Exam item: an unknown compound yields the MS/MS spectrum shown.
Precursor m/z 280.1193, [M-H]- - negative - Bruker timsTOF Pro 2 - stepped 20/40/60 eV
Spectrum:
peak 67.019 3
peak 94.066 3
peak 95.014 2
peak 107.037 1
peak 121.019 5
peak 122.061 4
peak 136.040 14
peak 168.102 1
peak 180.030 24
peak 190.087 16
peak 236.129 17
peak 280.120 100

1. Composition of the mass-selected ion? C14H18NO5-
2. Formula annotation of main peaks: 236.129 C13H18NO3-; 190.087 C11H12NO2-; 180.030 C8H6NO4-; 136.040 C7H6NO2-; 122.061 C7H8NO-; 121.019 C6H3NO2-
3. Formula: C14H19NO5
4. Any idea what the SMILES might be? c1ccoc1C(=O)NC1(C(=O)O)CC(OCC)C1(C)C
